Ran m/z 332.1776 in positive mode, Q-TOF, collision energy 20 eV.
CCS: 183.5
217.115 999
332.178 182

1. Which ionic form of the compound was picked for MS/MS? [M+H]+
2. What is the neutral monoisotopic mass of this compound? 331.1696
3. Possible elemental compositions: C18H22FN3O2 (+2.2 ppm), C10H27ClFN7S (-5.4 ppm), C14H28ClF2NO3 (-6.8 ppm), C16H21F4N3 (+9.6 ppm); 36 CHNOPSFCl formulas within 10 ppm
4. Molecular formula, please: C18H22FN3O2
5. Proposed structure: N#Cc1ccc(CN2CCCCC2C(=O)N2CCOCC2)cc1F
